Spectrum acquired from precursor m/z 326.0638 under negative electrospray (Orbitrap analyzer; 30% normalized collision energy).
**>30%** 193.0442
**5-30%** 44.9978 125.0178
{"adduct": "[M-H]-", "neutral_mass": "327.0711", "candidate_formulas": "C13H17N3O3S2 (-0.2 ppm), C21H13NOS (-2.2 ppm), C12H12F2N5O2P (+4.3 ppm), C21H10FNO2 (+4.6 ppm); 36 CHNOPSFCl formulas within 5 ppm", "formula": "C13H17N3O3S2", "precursor_ion": "C13H16N3O3S2-", "fragments": "193.0442 C9H9N2OS-, 125.0178 C5H5N2S-", "smiles": "O=S(=O)(C1CC1)N1CCc2nc(NC(=O)C3CC3)sc2C1", "name": "N-[5-(cyclopropanesulfonyl)-4H,5H,6H,7H-[1,3]thiazolo[5,4-c]pyridin-2-yl]cyclopropanecarboxamide"}
